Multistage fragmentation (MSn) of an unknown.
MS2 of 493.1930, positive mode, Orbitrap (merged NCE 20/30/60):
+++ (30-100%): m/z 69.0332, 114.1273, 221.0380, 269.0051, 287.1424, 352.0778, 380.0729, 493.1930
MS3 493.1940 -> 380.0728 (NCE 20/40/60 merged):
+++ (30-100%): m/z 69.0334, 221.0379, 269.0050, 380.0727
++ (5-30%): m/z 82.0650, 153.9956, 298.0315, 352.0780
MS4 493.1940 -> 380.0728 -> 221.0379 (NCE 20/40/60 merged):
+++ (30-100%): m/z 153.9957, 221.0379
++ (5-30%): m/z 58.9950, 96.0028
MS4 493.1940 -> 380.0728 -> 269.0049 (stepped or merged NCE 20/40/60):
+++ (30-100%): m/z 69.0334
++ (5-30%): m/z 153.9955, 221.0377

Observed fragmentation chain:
C23H33N4O4S2+ -(C7H15N)-> C16H18N3O4S2+ -(C6H9NO)-> C10H9N2O3S2+
{"adduct": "[M+H]+", "formula": "C23H32N4O4S2", "smiles": "Cc1sc(-c2noc(C3CC3)n2)cc1S(=O)(=O)N1CCC(C(=O)NC2CCC(C)CC2)CC1"}
